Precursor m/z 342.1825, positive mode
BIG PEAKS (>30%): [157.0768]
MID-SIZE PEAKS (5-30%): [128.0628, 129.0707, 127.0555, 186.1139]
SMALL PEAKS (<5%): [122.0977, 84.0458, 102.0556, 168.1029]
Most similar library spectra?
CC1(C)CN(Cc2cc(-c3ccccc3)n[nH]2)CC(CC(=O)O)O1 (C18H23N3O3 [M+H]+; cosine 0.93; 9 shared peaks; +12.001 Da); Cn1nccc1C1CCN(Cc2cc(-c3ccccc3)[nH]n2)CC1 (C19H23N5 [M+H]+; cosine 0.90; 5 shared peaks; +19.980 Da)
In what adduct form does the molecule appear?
[M+H]+
Possible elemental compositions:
C9H21F6N7 (-3.0 ppm), C11H28ClN7OS (-3.6 ppm), C19H23N3O3 (+3.8 ppm); 40 CHNOPSFCl formulas within 10 ppm
Formula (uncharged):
C19H23N3O3
Seeing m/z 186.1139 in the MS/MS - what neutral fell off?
C10H8N2
Structure, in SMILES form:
O=C(O)CC1CN(Cc2cc(-c3ccccc3)n[nH]2)C2(CCC2)CO1
Instrument:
Bruker timsTOF Pro 2
Which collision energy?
40 eV
